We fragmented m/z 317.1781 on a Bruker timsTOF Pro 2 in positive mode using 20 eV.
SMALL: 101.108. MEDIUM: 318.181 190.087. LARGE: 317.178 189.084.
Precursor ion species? [M+H]+
Candidate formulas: C19H25ClN2 (+0.6 ppm), C9H23ClF2N8 (+1.9 ppm), C17H21FN4O (+2.8 ppm), C12H21F5N4 (+6.9 ppm); 24 CHNOPSFCl formulas within 10 ppm
Molecular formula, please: C17H21FN4O
What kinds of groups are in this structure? amide, tertiary amine, aniline nitrogen, nitrile, benzene ring, piperazine, pyrrolidine
Structure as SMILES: CN1CCN(C(=O)C2CCCN2c2cccc(F)c2C#N)CC1
